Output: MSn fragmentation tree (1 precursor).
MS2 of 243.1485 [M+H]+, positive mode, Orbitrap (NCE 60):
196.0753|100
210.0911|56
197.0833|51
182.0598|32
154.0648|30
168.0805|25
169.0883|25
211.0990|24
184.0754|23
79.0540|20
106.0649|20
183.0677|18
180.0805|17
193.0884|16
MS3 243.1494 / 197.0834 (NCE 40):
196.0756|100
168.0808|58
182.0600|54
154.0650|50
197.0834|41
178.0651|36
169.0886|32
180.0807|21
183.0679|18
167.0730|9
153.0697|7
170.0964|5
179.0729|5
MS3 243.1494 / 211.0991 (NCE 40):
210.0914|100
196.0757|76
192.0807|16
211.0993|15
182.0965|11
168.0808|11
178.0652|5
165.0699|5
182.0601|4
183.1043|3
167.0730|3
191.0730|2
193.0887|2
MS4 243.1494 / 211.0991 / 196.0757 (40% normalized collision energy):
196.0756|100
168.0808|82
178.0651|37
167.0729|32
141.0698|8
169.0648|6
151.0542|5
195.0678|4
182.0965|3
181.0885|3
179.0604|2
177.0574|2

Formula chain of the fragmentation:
C15H19N2O+, minus C2H8N gives C13H11NO+
C15H19N2O+, minus CH6N gives C14H13NO+, minus CH3 gives C13H10NO+
FORMULA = C15H18N2O
CLASS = Quinolones and derivatives
NP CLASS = Alkaloids; Pseudoalkaloids
SMILES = CC=C1C2C=C(C)CC1(N)c1ccc(=O)[nH]c1C2
NAME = Huperzine A
REPORTED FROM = Huperzia serrata, Phlegmariurus varius, Huperzia selago and 18 more
